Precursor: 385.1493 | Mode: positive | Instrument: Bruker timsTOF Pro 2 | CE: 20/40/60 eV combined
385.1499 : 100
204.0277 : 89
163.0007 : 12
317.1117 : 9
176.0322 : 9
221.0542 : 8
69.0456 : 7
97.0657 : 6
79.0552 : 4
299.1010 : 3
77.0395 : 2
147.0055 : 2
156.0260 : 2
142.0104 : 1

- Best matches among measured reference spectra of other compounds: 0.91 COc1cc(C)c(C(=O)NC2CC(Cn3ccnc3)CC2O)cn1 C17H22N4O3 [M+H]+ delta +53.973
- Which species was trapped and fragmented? [M+H]+
- Composition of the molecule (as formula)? C17H19F3N4O3
- Enter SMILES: COc1ncc(C(=O)NC2CC(Cn3ccnc3)CC2O)cc1C(F)(F)F
